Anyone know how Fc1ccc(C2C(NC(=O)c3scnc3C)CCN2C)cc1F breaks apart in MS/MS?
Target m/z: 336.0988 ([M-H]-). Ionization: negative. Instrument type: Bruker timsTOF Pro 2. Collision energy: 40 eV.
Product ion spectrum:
70.997 / 100%, 98.007 / 82% <C4H4NS->
Collision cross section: 176.9
